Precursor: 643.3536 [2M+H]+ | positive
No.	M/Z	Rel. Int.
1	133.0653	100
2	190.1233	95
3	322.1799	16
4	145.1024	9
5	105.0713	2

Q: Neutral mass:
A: 321.1729
Q: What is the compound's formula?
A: C21H23NO2
Q: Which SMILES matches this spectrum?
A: O=C(Cc1ccc2c(c1)CCCC2)NC1CCOc2ccccc21
Q: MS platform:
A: Bruker timsTOF Pro 2
Q: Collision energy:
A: 40 eV
Q: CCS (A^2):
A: 267.6
